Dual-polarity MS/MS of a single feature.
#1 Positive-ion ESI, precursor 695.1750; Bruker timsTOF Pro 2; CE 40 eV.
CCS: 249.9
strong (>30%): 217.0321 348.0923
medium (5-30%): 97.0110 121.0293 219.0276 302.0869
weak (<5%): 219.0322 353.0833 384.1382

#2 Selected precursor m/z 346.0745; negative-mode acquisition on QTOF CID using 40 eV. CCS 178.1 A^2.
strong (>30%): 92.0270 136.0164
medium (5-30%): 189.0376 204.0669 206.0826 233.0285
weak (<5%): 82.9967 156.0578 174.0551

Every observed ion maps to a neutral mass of 347.0839 from 695.1750 as [2M+H]+; 347.0818 from 346.0745 as [M-H]-.
FORMULA: C17H17NO5S
FRAGMENTS: from the [M-H]- precursor, 206.0826 C11H12NO3-; 204.0669 C11H10NO3-; 189.0376 C11H9OS-; 92.0270 C6H4O-
SMILES: s1cccc1COc1cccc(C(=O)N2CCOCC2C(=O)O)c1
NAME: 4-{3-[(thiophen-2-yl)methoxy]benzoyl}morpholine-3-carboxylic acid
